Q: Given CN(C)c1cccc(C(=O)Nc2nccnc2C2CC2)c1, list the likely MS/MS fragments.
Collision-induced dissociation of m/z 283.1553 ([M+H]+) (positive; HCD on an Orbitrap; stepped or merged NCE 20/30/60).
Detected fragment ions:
m/z=283.1554, I=23
m/z=265.1450, I=14
m/z=148.0756, I=100
m/z=138.0914, I=12
m/z=134.0599, I=4
m/z=124.0755, I=4
m/z=120.0807, I=29
m/z=118.0650, I=2
m/z=106.0649, I=4
m/z=105.0571, I=9
m/z=103.0540, I=2
m/z=95.0489, I=5
m/z=93.0697, I=4
m/z=91.0540, I=6
m/z=79.0540, I=13
m/z=42.0338, I=12
